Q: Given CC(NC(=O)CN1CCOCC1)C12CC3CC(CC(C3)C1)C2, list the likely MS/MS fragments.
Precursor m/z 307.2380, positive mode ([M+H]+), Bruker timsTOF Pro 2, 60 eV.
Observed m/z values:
# Large (above 30% of base peak)
100.0761 [C5H10NO+]
# Medium (5-30%)
70.0650 [C4H8N+], 72.0809 [C4H10N+], 77.0387, 79.0542 [C6H7+], 81.0699 [C6H9+], 91.0548, 93.0705 [C7H9+], 95.0860 [C7H11+], 107.0860 [C8H11+]
# Small (below 5%)
121.1017 [C9H13+], 135.1175 [C10H15+], 163.1483 [C12H19+]
